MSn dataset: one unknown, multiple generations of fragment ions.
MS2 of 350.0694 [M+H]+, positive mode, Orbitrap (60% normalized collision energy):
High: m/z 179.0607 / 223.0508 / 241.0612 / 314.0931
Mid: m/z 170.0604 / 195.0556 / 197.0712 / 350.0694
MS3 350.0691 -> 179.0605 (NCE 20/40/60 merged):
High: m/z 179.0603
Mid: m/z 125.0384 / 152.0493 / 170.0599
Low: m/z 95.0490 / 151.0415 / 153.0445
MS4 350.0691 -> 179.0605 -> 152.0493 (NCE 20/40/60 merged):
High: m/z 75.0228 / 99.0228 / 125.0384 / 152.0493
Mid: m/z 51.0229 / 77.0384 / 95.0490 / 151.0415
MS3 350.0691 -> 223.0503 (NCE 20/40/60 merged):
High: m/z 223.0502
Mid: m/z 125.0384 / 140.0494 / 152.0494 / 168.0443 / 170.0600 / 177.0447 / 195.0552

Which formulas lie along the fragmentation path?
C19H13ClN3O2+ -(C7H6ClNO2)-> C12H7N2+ -(CHN)-> C11H6N+
C19H13ClN3O2+ -(C6H6ClN)-> C13H7N2O2+
{"formula": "C19H12ClN3O2", "class": "Organoheterocyclic compounds > Diazanaphthalenes > Naphthyridines", "smiles": "O=C(O)c1ccc2c(c1)nc(Nc1cccc(Cl)c1)c1ccncc12", "name": "Silmitasertib"}
